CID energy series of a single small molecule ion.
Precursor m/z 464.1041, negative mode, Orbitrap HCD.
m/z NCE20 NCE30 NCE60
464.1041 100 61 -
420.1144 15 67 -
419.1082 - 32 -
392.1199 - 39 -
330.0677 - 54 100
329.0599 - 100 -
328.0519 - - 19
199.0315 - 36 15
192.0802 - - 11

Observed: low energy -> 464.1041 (C29H19ClNO3-) base peak; high energy -> 330.0677 (C21H13ClNO-) base peak.
Question: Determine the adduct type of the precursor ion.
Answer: [M-H]-
Question: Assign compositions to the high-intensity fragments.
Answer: 420.1144 C28H19ClNO-; 419.1082 C28H18ClNO-; 392.1199 C27H19ClN-; 330.0677 C21H13ClNO-; 328.0519 C21H11ClNO-
Question: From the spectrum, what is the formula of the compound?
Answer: C29H20ClNO3
Question: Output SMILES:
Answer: c1cccc2c1C(=C(c1ccccc1)c1ccc(Cl)cc1)C(=O)N2Cc1cccc(C(=O)O)c1
